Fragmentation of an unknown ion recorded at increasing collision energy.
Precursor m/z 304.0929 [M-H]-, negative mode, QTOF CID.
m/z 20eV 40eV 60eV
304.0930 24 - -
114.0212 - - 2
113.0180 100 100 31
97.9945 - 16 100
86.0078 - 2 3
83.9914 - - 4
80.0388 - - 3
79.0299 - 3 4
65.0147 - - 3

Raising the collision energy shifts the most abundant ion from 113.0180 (C4H5N2S-) to 97.9945 (C3H2N2S-).
FRAGMENTS: 113.0180 C4H5N2S-, 97.9945 C3H2N2S-
FORMULA: C15H16FN3OS
SMILES: Cc1cnc(NC(=O)NC2CCCc3cc(F)ccc32)s1
